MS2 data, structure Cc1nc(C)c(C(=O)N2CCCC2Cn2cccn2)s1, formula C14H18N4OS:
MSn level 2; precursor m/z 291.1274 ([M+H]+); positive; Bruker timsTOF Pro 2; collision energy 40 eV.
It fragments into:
70.9957	3
112.0219	38
140.0169	100
153.0488	2
223.0903	48
